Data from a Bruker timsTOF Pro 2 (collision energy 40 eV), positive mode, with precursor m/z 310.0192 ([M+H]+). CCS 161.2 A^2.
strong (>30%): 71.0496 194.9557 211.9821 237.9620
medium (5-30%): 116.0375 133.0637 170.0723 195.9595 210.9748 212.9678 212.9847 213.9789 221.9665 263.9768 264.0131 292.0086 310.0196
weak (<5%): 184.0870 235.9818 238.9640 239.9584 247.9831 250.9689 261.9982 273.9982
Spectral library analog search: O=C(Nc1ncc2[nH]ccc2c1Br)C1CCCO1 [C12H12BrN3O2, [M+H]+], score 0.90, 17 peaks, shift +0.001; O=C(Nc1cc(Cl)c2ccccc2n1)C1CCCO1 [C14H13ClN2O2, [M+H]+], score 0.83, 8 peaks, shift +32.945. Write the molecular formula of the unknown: C12H12BrN3O2. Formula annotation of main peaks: 211.9821 C7H7BrN3+, 194.9557 C7H4BrN2+, 71.0496 C4H7O+. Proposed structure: O=C(Nc1cc(Br)c2cc[nH]c2n1)C1CCCO1.
